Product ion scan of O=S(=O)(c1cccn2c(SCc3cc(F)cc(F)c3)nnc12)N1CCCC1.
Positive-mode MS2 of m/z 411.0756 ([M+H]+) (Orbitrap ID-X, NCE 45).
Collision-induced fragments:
70.0647 [100] [C4H8N+]
294.0507 [49]
284.0396 [37] [C10H12N4O2S2+]
127.0350 [16] [C7H5F2+]
151.0194 [13]
167.0145 [7]
411.0752 [3] [C17H17F2N4O2S2+]
214.9817 [3] [C6H5N3O2S2+]
